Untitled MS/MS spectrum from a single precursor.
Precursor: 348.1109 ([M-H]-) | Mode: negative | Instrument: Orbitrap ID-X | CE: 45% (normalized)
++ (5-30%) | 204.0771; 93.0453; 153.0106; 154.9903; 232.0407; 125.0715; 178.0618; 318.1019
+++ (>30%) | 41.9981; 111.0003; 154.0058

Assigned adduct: [M-H]-. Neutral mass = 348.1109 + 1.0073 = 349.1182 Da.
Taking C17H20ClN3O3 from the 39 candidates at 5 ppm (-3.3 ppm error, RDBE 9).
Observed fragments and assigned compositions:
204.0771 C10H10N3O2-, loss of C7H9ClO
178.0618 C8H8N3O2-, loss of C9H11ClO
154.0058 C7H5ClNO-, loss of C10H14N2O2
153.0106 C8H6ClO-, loss of C9H13N3O2
125.0715 C6H9N2O-, loss of C11H10ClNO2
111.0003 C6H4Cl-, loss of C11H15N3O3
93.0453 C5H5N2-, loss of C12H14ClNO3
41.9981 CNO-, loss of C16H19ClN2O2; cyanate
For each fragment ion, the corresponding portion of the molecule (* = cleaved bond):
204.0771 *CCn1cc(C2OCCC2NC(*)=O)cn1
178.0618 *C(=O)NC1CCOC1c1cnn(*)c1
154.0058 *NC(=O)c1ccc(Cl)cc1
125.0715 *c1cnn(CCOC)c1
Taken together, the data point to COCCn1cc(C2OCCC2NC(=O)c2ccc(Cl)cc2)cn1 (C17H20ClN3O3).
